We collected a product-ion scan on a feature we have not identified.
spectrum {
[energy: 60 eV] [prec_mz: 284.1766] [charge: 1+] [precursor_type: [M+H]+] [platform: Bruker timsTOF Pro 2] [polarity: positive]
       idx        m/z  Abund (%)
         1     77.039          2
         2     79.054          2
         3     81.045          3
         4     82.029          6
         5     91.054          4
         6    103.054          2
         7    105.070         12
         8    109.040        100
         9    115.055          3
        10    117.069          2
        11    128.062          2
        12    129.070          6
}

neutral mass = 283.1685
precursor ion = C17H22N3O+
formula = C17H21N3O
smiles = Cc1ccc(C2CCN(C(=O)c3cnn(C)c3)CC2)cc1
